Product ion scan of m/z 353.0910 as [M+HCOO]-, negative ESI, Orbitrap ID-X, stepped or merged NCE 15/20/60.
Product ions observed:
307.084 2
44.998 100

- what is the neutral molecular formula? C15H17ClN2O3
- Structure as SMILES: COCCCNC(=O)Cc1cc(-c2ccc(Cl)cc2)on1
